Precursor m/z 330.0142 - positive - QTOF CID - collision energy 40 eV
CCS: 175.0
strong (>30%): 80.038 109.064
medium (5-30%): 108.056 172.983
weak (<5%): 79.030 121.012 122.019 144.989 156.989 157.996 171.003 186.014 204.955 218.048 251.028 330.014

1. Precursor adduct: [M+H]+
2. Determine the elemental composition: C12H12ClN3O2S2
3. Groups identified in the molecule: sulfonamide, thioether, benzene ring, aryl chloride
4. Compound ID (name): 3-chloro-N-methyl-4-(methylsulfanyl)-N-(pyrazin-2-yl)benzene-1-sulfonamide
5. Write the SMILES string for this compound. CSc1ccc(S(=O)(=O)N(C)c2cnccn2)cc1Cl
